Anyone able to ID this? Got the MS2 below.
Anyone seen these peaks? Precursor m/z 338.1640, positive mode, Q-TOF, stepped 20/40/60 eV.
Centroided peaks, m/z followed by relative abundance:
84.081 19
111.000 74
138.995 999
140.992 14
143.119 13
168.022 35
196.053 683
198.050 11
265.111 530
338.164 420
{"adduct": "[M+H]+", "neutral_mass": "337.1557", "precursor_ion": "C17H25ClN3O2+", "fragments": "265.111 C14H18ClN2O+; 196.053 C10H11ClNO+; 138.995 C7H4ClO+", "formula": "C17H24ClN3O2", "rdbe": "7", "groups": "amide; tertiary amine; benzene ring; pyrrolidine; aryl chloride", "smiles": "CN(C)C(=O)C1CCCN1CCCNC(=O)c1ccccc1Cl", "name": "1-{3-[(2-chlorophenyl)formamido]propyl}-N,N-dimethylpyrrolidine-2-carboxamide"}
